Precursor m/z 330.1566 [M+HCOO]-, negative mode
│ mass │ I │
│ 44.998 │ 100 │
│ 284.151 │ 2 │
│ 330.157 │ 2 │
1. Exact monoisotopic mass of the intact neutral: 285.1590
2. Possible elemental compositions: C11H24FNO6 (-1.3 ppm), C15H19N5O (-2.0 ppm), C14H23NO5 (+2.7 ppm), C12H25F2NO2S (+3.5 ppm); 7 CHNOPSFCl formulas within 5 ppm
3. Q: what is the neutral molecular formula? C15H19N5O
4. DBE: 9
5. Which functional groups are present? nitrile; urea; pyridine; piperidine
6. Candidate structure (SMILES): N#Cc1ccc(N2CCC(NC(=O)NC3CC3)CC2)nc1
7. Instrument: Orbitrap ID-X
8. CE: stepped or merged NCE 15/20/60
